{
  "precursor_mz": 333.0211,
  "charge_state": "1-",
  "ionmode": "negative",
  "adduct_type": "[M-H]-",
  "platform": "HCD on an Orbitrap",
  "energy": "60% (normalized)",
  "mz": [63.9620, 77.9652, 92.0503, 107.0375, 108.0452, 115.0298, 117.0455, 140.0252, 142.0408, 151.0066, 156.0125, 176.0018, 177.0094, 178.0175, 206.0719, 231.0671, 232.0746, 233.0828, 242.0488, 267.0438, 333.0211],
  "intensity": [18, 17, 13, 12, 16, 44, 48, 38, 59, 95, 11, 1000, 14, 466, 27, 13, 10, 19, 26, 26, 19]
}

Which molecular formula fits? C14H11ClN4O2S
Chemical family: Benzenoids > Benzene and substituted derivatives > Benzenesulfonamides
Structure, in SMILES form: Nc1ccc(S(=O)(=O)Nc2cnc3c(Cl)cccc3n2)cc1
Compound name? Chlorsulfaquinoxaline
